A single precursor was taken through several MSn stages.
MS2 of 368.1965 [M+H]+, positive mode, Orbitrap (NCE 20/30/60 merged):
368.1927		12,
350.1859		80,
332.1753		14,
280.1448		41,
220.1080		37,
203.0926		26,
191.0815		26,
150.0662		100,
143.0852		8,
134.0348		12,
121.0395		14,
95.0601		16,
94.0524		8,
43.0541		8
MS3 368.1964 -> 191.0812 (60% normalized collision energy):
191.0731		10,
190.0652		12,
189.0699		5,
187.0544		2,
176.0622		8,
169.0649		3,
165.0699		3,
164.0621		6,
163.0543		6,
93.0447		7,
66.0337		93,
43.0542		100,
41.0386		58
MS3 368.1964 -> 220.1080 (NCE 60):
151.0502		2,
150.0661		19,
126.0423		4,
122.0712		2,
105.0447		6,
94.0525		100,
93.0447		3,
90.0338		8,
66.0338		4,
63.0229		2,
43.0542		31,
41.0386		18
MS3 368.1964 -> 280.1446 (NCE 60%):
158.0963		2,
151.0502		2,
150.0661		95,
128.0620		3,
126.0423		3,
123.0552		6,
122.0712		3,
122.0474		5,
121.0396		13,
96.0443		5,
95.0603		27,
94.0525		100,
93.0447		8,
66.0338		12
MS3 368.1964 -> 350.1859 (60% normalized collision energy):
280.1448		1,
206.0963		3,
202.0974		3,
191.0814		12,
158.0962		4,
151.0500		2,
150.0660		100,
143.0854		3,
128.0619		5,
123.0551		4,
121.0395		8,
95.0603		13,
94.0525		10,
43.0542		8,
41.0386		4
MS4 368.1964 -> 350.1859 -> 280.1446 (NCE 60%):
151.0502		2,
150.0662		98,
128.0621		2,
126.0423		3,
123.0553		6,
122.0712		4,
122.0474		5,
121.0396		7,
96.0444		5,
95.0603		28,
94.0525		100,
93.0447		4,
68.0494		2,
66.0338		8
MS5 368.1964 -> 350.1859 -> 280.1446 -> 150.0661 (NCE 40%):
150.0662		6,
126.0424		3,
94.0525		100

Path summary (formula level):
C21H26N3O3+ -(C11H15NO)-> C10H11N2O2+
C21H26N3O3+ -(C10H12O)-> C11H14N3O2+
C21H26N3O3+ -(C4H8O2)-> C17H18N3O+
C21H26N3O3+ -(H2O)-> C21H24N3O2+ -(C4H6O)-> C17H18N3O+ -(C10H10)-> C7H8N3O+
FORMULA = C21H25N3O3
SMILES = CC(C)C(=O)Nc1cc(C(=O)N2CCC(O)(c3ccccc3)CC2)ccn1
